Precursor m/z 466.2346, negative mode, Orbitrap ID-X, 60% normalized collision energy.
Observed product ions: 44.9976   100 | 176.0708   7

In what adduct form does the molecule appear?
[M+HCOO]-
Formulas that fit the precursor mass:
C25H31N3O3 (-0.3 ppm), C13H31F4N9S (+1.1 ppm), C22H32FN3O4 (-3.1 ppm), C14H33F2N5O7 (+3.8 ppm); 34 CHNOPSFCl formulas within 5 ppm
So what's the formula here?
C25H31N3O3
Which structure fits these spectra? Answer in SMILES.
CN(C)c1ccc(C(=O)N2CCCC(COc3ccc(C(=O)NC4CC4)cc3)C2)cc1
Identify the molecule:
N-CYCLOPROPYL-4-({1-[4-(DIMETHYLAMINO)BENZOYL]PIPERIDIN-3-YL}METHOXY)BENZAMIDE
